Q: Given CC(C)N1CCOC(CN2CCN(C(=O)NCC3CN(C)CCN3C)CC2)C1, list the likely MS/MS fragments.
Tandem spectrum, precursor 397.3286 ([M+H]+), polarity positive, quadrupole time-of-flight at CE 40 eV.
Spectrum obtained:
| m/z | rel. int. |
|---|---|
| 170.1293 | 100 |
| 228.2077 | 16 |
| 125.1080 | 7 |
| 142.1231 | 6 |
| 112.1004 | 4 |
| 127.1236 | 3 |
